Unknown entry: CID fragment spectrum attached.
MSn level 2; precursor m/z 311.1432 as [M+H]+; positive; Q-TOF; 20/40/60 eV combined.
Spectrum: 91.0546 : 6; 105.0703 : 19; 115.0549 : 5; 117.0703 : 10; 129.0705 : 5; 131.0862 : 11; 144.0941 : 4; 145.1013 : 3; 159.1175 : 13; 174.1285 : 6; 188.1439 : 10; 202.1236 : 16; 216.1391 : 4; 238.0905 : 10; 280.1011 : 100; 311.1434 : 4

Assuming [M+H]+, subtracting the adduct gives 311.1432 - 1.0073 = 310.1359 Da for the neutral.
Accurate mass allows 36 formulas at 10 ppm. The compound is C15H22N2O3S (+2.6 ppm, 6 rings plus double bonds).
Here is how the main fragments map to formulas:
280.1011 C14H18NO3S+, loss of methylamine (CH5N)
238.0905 C12H16NO2S+, loss of C3H7NO
202.1236 C13H16NO+, loss of C2H7NO2S
188.1439 C13H18N+, loss of C2H5NO3S
159.1175 C12H15+, loss of C3H8N2O3S
131.0862 C10H11+, loss of C5H12N2O3S
117.0703 C9H9+, loss of C6H14N2O3S
105.0703 C8H9+, loss of C7H14N2O3S
91.0546 C7H7+, loss of C8H16N2O3S; benzyl/tropylium
Fragment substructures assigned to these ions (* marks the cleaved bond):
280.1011 *S(=O)(=O)CC(=O)N1CCC(c2ccccc2C)CC1
202.1236 *C(=O)N1CCC(c2ccccc2C)CC1
159.1175 *CCC(CC*)c1ccccc1C
105.0703 *C(*)c1ccccc1C
Assigned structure CNS(=O)(=O)CC(=O)N1CCC(c2ccccc2C)CC1; molecular formula C15H22N2O3S.
